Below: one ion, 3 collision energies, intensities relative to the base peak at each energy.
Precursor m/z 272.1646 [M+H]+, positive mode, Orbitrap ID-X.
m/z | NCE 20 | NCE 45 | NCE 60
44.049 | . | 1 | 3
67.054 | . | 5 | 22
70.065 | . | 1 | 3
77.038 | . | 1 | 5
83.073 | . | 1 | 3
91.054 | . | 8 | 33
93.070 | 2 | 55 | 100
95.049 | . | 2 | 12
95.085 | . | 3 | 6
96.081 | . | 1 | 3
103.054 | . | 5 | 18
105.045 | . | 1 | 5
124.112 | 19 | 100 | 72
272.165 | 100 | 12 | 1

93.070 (C7H9+) becomes the base peak at high energy, while 272.165 (C17H22NO2+) holds that role at low energy.
Question: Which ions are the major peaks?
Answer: 124.112 C8H14N+, 103.054 C8H7+, 95.049 C6H7O+, 93.070 C7H9+, 91.054 C7H7+, 67.054 C5H7+
Question: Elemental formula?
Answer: C17H21NO2
Question: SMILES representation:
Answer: C=C(C(=O)OC1CC2CCC(C1)N2C)c1ccccc1
Question: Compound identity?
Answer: Atropamine (Apoatropin)
